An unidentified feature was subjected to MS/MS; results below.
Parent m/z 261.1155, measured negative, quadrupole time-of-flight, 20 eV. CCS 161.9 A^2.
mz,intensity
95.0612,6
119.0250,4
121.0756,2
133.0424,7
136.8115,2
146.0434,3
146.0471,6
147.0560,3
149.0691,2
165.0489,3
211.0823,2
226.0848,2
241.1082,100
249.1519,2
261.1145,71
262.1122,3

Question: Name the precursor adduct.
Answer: [M-H]-
Question: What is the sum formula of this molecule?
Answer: C13H15FN4O
Question: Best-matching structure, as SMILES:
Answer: Cc1cc(C)n(C(C)C(=O)Nc2ccncc2F)n1
